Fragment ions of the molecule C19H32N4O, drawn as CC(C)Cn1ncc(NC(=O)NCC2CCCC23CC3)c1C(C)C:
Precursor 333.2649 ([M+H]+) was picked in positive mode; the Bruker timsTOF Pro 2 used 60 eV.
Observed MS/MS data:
82.040 | 3; 82.066 | 2 C5H8N+; 84.056 | 4; 109.076 | 7 C6H9N2+; 110.035 | 100; 152.083 | 54 C7H10N3O+
